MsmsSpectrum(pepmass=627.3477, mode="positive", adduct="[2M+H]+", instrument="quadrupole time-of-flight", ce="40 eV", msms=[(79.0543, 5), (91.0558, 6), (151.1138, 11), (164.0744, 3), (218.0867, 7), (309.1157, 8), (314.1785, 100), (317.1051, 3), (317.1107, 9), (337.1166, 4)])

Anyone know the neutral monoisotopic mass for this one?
313.1712
What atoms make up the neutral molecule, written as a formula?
C16H27NO3S
Assign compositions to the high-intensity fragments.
314.1785 C16H28NO3S+; 91.0558 C7H7+; 79.0543 C6H7+
Structure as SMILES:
O=C(NCC1CCCCS1(=O)=O)C1CC1C1CCCCC1
